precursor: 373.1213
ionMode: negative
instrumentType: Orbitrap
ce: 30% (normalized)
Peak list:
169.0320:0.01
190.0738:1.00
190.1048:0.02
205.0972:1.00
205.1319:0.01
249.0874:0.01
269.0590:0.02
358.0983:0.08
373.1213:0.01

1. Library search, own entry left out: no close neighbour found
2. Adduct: [M-H]-
3. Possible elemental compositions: C12H16F6N6O (-1.1 ppm), C14H23ClN6O2S (-1.6 ppm), C22H18F4O (-2.1 ppm), C19H22N2O4S (-3.9 ppm); 55 CHNOPSFCl formulas within 5 ppm
4. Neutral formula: C19H22N2O4S
5. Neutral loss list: CH3 (a methyl radical) to 358.0983
6. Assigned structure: COc1ccc(NS(=O)(=O)CCc2ccccc2)cc1N1CCCC1=O
